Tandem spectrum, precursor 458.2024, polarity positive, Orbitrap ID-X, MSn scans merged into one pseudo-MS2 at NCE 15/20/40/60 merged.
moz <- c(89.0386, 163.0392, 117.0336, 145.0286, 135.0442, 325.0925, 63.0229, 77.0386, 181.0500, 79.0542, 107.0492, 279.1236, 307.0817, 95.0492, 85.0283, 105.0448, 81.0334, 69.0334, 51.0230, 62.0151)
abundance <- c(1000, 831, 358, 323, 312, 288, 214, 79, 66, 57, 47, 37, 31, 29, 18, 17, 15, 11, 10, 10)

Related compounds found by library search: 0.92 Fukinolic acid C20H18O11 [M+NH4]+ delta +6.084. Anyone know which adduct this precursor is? [M+NH4]+. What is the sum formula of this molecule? C21H28O10. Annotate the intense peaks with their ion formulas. 325.0925 C15H17O8+, 163.0392 C9H7O3+, 145.0286 C9H5O2+, 135.0442 C8H7O2+, 117.0336 C8H5O+, 89.0386 C7H5+, 77.0386 C6H5+, 63.0229 C5H3+.
